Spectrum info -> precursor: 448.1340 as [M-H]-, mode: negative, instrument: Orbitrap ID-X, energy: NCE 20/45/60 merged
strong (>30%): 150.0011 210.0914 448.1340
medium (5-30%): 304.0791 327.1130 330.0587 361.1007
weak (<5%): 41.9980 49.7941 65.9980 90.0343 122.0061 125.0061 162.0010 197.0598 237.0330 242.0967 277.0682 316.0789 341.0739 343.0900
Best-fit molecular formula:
C24H23N3O4S
Which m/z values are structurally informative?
41.9980 = cyanate
Substructure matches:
amide, methoxy, carbamate, benzene ring, thiophene
Putative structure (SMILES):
CNC(=O)c1c(NC(=O)c2ccc(-c3ccccc3)cc2)sc2c1CCN(C(=O)OC)C2
